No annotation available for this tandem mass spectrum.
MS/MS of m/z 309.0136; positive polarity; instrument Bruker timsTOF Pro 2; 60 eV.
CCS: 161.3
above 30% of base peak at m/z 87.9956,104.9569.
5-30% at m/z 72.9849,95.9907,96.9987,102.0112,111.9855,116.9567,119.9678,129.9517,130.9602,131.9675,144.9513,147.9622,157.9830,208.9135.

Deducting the [M+H]+ adduct from the precursor gives 309.0136 - 1.0073 = 308.0063 Da.
84 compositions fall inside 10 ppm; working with C10H13ClN2O3S2 (+2.3 ppm; RDBE 5).
Interpreting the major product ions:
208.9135 C5H2ClO3S2+, loss of C5H12N2
157.9830 C6H5ClNS+, loss of C4H9NO3S
144.9513 C5H2ClOS+, loss of C5H12N2O2S
116.9567 C4H2ClS+, loss of C6H12N2O3S
Interpreted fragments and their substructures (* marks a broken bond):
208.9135 *C(=O)c1cc(Cl)sc1S(*)(=O)=O
144.9513 *C(=O)c1cc(Cl)sc1*
116.9567 *c1cc(Cl)sc1*
Best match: 5-chloro-N-(cyclopropylmethyl)-N-methyl-2-sulfamoylthiophene-3-carboxamide (C10H13ClN2O3S2), SMILES O=S(N)(=O)c1sc(Cl)cc1C(=O)N(C)CC1CC1
